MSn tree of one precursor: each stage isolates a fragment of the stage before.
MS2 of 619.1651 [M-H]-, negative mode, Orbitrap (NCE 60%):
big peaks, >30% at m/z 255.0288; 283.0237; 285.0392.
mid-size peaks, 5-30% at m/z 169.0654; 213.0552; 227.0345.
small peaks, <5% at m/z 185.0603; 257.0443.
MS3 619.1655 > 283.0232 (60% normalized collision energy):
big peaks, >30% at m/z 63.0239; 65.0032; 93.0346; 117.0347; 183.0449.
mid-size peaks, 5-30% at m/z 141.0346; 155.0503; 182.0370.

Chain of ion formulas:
C29H31O15- -(C14H24O9)-> C15H7O6-
- What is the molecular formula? C29H32O15
- Likely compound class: Flavonoid glycosides
- NP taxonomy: Shikimates and Phenylpropanoids; Flavonoids
- Identify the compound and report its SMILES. o1c(-c2ccc(O)cc2)c(OC2OC(C)C(OC(C)=O)C(O)C2O)c(=O)c2c(O)cc(OC3OC(C)C(O)C(O)C3O)cc12
- Organisms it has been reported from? Epimedium sutchuenense, Dryopteris crassirhizoma
